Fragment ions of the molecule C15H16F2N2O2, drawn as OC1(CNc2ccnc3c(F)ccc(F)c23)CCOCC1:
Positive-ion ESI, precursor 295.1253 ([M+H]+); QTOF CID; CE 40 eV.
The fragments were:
```
(277.1153;37) "C15H15F2N2O+"
(249.0845;13) "C13H11F2N2O+"
(247.1043;50) "C14H13F2N2+"
(246.0970;5) "C14H12F2N2+"
(245.0884;3) "C14H11F2N2+"
(232.0796;3) "C13H11FNO2+"
(231.0746;5) "C13H9F2N2+"
(224.0753;6) "C11H10F2N2O+"
(218.0770;3) "C13H10F2N+"
(205.0568;4) "C11H7F2N2+"
(194.0653;6) "C10H8F2N2+"
(193.0582;11) "C10H7F2N2+"
(181.0579;100) "C9H7F2N2+"
(180.0502;5) "C9H6F2N2+"
(175.0661;8) "C10H8FN2+"
(166.0461;11) "C9H6F2N+"
(165.0390;19) "C9H5F2N+"
(97.0656;31) "C6H9O+"
(79.0549;5)
(77.0396;4)
```
